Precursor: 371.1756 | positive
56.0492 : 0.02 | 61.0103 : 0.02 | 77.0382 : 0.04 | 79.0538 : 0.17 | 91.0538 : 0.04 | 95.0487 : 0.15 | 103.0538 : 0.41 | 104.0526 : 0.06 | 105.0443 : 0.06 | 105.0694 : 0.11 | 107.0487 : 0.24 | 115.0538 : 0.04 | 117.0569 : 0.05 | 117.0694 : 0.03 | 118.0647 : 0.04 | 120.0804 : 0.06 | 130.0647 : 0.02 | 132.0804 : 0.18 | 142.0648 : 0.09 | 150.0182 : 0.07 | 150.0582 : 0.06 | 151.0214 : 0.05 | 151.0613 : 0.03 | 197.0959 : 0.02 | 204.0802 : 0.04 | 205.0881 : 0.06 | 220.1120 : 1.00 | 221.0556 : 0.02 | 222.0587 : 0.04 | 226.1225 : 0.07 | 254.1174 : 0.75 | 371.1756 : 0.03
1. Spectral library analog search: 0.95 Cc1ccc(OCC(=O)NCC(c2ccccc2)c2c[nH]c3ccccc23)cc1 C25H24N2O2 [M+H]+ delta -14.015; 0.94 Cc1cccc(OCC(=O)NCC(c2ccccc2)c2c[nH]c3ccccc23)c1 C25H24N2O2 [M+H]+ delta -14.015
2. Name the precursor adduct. [M+H]+
3. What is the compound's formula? C24H22N2O2
4. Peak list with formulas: 254.1174 C16H16NO2+, 220.1120 C16H14N+, 103.0538 C8H7+
5. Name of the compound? N-[2-(1H-indol-3-yl)-2-phenylethyl]-2-phenoxyacetamide
6. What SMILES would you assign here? O=C(COc1ccccc1)NCC(c1ccccc1)c1c[nH]c2ccccc12
7. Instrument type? Orbitrap ID-X
8. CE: stepped or merged NCE 15/20/60
